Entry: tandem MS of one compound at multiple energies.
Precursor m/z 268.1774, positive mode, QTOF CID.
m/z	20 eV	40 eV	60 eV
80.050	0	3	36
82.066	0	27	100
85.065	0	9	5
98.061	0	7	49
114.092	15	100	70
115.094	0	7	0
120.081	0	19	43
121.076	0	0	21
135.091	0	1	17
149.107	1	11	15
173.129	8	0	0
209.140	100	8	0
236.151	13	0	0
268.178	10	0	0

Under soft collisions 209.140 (C10H17N4O+) leads; under hard collisions 82.066 (C5H8N+) leads.
Adduct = [M+H]+
Fragments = 236.151 C11H18N5O+, 209.140 C10H17N4O+, 135.091 C8H11N2+, 121.076 C7H9N2+, 114.092 C6H12NO+, 98.061 C5H8NO+, 82.066 C5H8N+, 80.050 C5H6N+
Formula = C12H21N5O2
Smiles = CNC(=O)C1(COC)CCCN1Cc1cn(C)nn1
Name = 2-(methoxymethyl)-N-methyl-1-[(1-methyl-1H-1,2,3-triazol-4-yl)methyl]pyrrolidine-2-carboxamide
